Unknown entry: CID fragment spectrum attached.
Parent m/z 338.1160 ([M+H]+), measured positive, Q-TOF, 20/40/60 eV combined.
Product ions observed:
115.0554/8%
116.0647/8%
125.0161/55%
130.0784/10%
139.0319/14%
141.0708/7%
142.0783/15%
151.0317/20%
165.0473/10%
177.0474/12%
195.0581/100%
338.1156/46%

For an [M+H]+ ion, the uncharged species has mass 338.1160 - 1.0073 = 337.1087 Da.
formula_candidates=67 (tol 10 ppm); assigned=C17H20ClNO4; error=+1.9 ppm; rdbe=8
Fragment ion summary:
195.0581 C11H12ClO+, loss of C6H9NO3
177.0474 C11H10Cl+, loss of C6H11NO4
165.0473 C10H10Cl+, loss of C7H11NO4
151.0317 C9H8Cl+, loss of C8H13NO4
142.0783 C11H10+, loss of C6H11ClNO4
139.0319 C8H8Cl+, loss of C9H13NO4
125.0161 C7H6Cl+, loss of C10H15NO4; chlorobenzyl
Suggested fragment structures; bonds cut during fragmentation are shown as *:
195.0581 *C1(c2ccccc2Cl)CCOCC1
This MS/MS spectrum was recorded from O=C(O)C1CCN(C(=O)C2(c3ccccc3Cl)CCOCC2)C1, which has the formula C17H20ClNO4.
